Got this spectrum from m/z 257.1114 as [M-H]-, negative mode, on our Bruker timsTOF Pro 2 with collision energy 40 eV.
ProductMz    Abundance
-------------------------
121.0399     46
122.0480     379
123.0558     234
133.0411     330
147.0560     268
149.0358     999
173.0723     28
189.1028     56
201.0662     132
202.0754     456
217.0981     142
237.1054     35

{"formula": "C12H16F2N2O2", "fragments": "202.0754 C11H10N2O2-, 149.0358 C7H5N2O2-, 122.0480 C6H6N2O-", "smiles": "Cc1ccc(NC(=O)C(C)(C)CC(F)F)c(O)n1"}
